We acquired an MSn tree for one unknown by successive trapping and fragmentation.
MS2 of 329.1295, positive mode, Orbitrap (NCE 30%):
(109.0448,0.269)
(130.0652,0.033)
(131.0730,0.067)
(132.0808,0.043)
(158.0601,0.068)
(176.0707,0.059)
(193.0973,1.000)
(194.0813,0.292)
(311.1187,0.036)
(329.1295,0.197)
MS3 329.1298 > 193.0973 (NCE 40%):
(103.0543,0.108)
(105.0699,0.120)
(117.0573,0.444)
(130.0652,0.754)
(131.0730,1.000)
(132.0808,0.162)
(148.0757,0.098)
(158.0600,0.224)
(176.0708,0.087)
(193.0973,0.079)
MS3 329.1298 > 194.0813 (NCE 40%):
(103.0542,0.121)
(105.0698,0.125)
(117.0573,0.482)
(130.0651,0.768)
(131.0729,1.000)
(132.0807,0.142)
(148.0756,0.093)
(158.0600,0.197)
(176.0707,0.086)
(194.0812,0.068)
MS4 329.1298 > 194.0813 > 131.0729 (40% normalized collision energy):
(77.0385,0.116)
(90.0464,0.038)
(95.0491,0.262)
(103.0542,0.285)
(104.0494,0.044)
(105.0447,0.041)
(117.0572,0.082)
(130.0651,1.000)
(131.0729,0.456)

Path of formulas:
C18H18FN2O3+ -(C8H5FO)-> C10H13N2O2+
{"adduct": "[M+H]+", "formula": "C18H17FN2O3", "smiles": "O=C(Cc1ccc(F)cc1)NCc1ccc(C(=O)O)c(C2CC2)n1"}
